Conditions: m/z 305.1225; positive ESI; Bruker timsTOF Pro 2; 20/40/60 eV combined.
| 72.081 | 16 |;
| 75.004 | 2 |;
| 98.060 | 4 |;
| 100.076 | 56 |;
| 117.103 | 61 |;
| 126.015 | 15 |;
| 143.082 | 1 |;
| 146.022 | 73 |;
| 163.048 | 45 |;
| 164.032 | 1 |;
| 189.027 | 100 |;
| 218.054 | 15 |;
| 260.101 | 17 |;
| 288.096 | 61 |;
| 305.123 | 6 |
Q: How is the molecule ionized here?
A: [M+H]+
Q: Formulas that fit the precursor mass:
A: C12H15F3N4O2 (+1.7 ppm), C12H23F3OS2 (+3.2 ppm), C9H17ClN8O2 (-3.5 ppm), C10H14F6N4 (+9.7 ppm), C14H18F2O5 (+9.8 ppm); 42 CHNOPSFCl formulas within 10 ppm
Q: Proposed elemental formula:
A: C12H15F3N4O2
Q: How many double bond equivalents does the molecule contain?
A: 6
Q: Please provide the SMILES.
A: CC(C)(CNC(=O)Nc1cc(C(F)(F)F)ccn1)C(N)=O
